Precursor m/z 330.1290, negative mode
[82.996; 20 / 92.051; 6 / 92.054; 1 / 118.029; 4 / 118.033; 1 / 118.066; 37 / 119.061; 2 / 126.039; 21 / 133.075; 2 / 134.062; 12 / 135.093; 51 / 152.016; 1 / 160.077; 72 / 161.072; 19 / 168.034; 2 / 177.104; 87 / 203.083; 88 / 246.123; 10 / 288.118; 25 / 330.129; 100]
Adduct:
[M-H]-
Formula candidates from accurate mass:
C12H16F3N7O (-1.7 ppm), C11H20F3N3O5 (+2.3 ppm), C17H21N3O2S (+2.5 ppm), C10H24ClFN5O2P (+6.8 ppm), C16H20F3NO3 (-9.8 ppm); 55 CHNOPSFCl formulas within 10 ppm
Q: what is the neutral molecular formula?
C17H21N3O2S
Which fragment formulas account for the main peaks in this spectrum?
288.118 C15H18N3OS-, 203.083 C11H11N2O2-, 177.104 C10H13N2O-, 160.077 C10H10NO-, 135.093 C8H11N2-, 126.039 C6H8NS-, 118.066 C8H8N-, 82.996 C4H3S-
Identify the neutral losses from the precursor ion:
C2H2O (ketene) to 288.118
Can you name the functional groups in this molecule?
amide, urea, benzene ring, thiophene
Tentative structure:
CC(=O)Nc1cccc(C(C)NC(=O)NC(C)c2cccs2)c1
Instrument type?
Bruker timsTOF Pro 2
Collision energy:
stepped 20/40/60 eV
CCS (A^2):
178.0
